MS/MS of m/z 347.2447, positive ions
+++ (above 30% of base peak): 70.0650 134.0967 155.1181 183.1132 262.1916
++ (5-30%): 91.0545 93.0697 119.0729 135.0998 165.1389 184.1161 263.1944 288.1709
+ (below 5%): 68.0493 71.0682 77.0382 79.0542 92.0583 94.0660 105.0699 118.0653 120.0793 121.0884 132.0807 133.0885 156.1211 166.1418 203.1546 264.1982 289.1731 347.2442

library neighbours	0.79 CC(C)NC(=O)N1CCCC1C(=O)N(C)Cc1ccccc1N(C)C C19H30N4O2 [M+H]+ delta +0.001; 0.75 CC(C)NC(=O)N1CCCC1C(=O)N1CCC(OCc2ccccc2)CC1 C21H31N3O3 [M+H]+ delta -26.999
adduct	[M+H]+
neutral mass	346.2369
formula	C19H30N4O2
precursor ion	C19H31N4O2+
fragments	262.1916 C15H24N3O+; 183.1132 C9H15N2O2+; 165.1389 C10H17N2+; 155.1181 C8H15N2O+; 134.0967 C9H12N+; 119.0729 C8H9N+; 91.0545 C7H7+; 70.0650 C4H8N+
smiles	CC(C)NC(=O)N1CCCC1C(=O)N(C)Cc1cccc(N(C)C)c1
instrument	Bruker timsTOF Pro 2
collision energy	stepped 20/40/60 eV
ccs	182.1
